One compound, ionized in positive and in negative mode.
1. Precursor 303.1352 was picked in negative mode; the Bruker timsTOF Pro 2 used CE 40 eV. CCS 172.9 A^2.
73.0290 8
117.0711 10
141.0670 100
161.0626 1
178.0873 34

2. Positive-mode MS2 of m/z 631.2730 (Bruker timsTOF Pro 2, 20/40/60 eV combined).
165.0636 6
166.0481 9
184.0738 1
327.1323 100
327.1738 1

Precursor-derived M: 304.1425 from 303.1352 as [M-H]-, 304.1419 from 631.2730 as [2M+Na]+.
Formula: C16H20N2O4. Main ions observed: from the [2M+Na]+ precursor, 327.1323 C16H20N2NaO4+; 166.0481 C6H9NNaO3+; 165.0636 C6H10N2NaO2+. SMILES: CC(C(=O)O)C(NC(=O)CN1CCCC1=O)c1ccccc1.
